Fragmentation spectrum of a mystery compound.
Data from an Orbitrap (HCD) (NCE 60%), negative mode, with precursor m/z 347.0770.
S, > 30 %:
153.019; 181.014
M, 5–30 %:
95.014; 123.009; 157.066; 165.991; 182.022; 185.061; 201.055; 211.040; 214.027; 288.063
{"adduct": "[M-H]-", "formula": "C17H16O8", "smiles": "COC(=O)c1cc(OC)cc(O)c1Oc1cc(C)cc(O)c1C(=O)O"}
